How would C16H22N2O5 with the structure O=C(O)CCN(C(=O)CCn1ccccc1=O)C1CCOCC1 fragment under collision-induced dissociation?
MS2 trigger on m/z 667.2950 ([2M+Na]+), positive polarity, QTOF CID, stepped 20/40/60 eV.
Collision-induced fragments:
strong (>30%): 345.143 [C16H22N2NaO5+]
medium (5-30%): 190.048 [C8H9NNaO3+]
weak (<5%): 250.105 [C11H17NNaO4+]
